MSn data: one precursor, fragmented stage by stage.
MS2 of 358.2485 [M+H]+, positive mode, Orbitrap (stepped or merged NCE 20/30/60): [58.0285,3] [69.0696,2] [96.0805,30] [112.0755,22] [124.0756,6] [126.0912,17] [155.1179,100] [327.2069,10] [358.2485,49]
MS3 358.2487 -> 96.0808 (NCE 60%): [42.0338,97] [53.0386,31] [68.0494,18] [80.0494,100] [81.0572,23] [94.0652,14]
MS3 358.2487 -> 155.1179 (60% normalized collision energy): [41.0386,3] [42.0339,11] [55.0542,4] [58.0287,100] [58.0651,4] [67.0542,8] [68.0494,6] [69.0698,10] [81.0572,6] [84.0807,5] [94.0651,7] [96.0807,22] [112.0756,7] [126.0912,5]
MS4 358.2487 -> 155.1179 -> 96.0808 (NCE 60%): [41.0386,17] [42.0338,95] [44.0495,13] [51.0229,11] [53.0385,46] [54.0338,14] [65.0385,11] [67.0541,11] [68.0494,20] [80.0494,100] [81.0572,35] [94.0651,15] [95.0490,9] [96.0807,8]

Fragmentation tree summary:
C21H32N3O2+ -(C15H22N2O2)-> C6H10N+
C21H32N3O2+ -(C13H17NO)-> C8H15N2O+ -(C2H5NO)-> C6H10N+
- Formula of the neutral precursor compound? C21H31N3O2
- Molecular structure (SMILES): CNC(=O)C1CCN(CC(=O)N2CCC(Cc3ccccc3)CC2)CC1
